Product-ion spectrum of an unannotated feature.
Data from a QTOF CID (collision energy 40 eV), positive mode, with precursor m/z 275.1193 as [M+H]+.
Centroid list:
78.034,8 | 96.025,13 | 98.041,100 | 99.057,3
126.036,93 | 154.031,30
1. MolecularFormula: C15H15FN2O2
2. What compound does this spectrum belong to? N-(4-ethylphenyl)-2-(5-fluoro-2-oxo-1,2-dihydropyridin-1-yl)acetamide
3. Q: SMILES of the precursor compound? CCc1ccc(NC(=O)Cn2cc(F)ccc2=O)cc1
